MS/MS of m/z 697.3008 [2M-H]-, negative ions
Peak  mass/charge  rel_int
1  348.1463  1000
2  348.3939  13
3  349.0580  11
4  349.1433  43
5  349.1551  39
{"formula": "C19H19N5O2", "fragments": "348.1463 C19H18N5O2-", "instrument": "Bruker timsTOF Pro 2", "collision_energy": "20 eV", "ccs": "265.8"}
